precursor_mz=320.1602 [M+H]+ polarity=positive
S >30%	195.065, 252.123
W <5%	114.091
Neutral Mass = 319.1532
Formula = C16H21N3O4
Fragments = 252.123 C13H18NO4+; 195.065 C10H11O4+
Smiles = COc1cc(C(=O)NCCCn2ccnc2)cc(OC)c1OC
Name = N-[3-(1H-imidazol-1-yl)propyl]-3,4,5-trimethoxybenzamide
Instrument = Orbitrap ID-X
Collision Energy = NCE 30%
